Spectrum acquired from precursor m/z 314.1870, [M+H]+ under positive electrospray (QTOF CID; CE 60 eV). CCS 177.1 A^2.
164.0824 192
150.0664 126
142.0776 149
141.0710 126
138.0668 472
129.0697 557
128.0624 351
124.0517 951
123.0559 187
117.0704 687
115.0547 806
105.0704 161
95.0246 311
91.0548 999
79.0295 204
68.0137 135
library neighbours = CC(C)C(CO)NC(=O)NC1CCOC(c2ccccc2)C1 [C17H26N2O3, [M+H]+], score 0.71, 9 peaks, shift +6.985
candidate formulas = C15H24FN3O3 (-1.4 ppm), C18H23N3O2 (+2.2 ppm), C10H28ClN7S (-5.8 ppm); 25 CHNOPSFCl formulas within 10 ppm
formula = C18H23N3O2
fragments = 138.0668 C6H8N3O+, 129.0697 C10H9+, 128.0624 C10H8+, 124.0517 C5H6N3O+, 117.0704 C9H9+, 115.0547 C9H7+, 95.0246 C4H3N2O+, 91.0548 C7H7+
diagnostic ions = 91.0548 = benzyl/tropylium
groups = alcohol, benzene ring, piperidine, pyrimidine
smiles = CCOc1cc(N2CCC(c3ccccc3)C(CO)C2)ncn1
